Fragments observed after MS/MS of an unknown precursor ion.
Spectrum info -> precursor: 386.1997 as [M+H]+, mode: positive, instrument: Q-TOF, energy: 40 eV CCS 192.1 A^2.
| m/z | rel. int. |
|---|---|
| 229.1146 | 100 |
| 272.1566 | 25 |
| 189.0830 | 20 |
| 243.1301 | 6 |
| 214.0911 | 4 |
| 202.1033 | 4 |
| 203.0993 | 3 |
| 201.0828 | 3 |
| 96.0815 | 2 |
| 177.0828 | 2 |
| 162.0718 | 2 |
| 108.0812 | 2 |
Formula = C20H24FN5O2
Smiles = COCc1noc(CN2Cc3cnn(-c4ccccc4F)c3CC(C)(C)C2)n1
